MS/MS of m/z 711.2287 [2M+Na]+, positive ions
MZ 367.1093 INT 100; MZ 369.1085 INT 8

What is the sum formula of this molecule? C18H20N2O3S. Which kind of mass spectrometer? Bruker timsTOF Pro 2. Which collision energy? stepped 20/40/60 eV. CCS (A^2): 263.6.
